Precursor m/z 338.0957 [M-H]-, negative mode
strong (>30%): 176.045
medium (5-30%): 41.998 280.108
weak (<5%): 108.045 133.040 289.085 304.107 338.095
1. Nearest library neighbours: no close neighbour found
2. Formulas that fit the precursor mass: C9H21Cl2F2N5O2 (-3.1 ppm), C18H17N3O2S (-3.5 ppm), C18H14F5N (-4.9 ppm); 36 CHNOPSFCl formulas within 5 ppm
3. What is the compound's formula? C18H17N3O2S
4. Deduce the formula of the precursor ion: C18H16N3O2S-
5. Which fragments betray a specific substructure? 41.998 = cyanate
6. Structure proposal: Cc1ccc(-c2nc(NC(=O)c3ccc(=O)n(C)c3)sc2C)cc1
7. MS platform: Orbitrap ID-X
8. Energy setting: 45% (normalized)
